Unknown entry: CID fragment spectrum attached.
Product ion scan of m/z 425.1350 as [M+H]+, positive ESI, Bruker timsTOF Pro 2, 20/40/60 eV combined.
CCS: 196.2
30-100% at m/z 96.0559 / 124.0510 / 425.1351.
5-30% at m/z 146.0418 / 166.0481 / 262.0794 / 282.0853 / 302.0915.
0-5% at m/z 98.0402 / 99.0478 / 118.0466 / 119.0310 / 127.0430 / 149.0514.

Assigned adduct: [M+H]+. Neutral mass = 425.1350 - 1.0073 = 424.1277 Da.
Formula: C18H16F4N6O2, +1.5 ppm, RDBE 12 (one of 238 candidates at 10 ppm).
Given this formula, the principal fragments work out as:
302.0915 C13H12F4N3O+, loss of C5H5N3O
282.0853 C13H11F3N3O+, loss of C5H6FN3O
262.0794 C10H11F3N3O2+, loss of C8H6FN3
124.0510 C5H6N3O+, loss of C13H11F4N3O
96.0559 C4H6N3+, loss of C14H11F4N3O2
Assign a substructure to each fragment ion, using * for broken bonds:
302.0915 *N1CCC(c2nc(-c3ccc(F)cc3)no2)(C(F)(F)F)C1
262.0794 *CCC(=O)N1CCC(c2nc(*)no2)(C(F)(F)F)C1
124.0510 *C(=O)CCc1nnc[nH]1
96.0559 *CCc1nnc[nH]1
These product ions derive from C1CC(c2nc(-c3ccc(F)cc3)no2)(C(F)(F)F)CN1C(=O)CCc1nnc[nH]1, molecular formula C18H16F4N6O2.
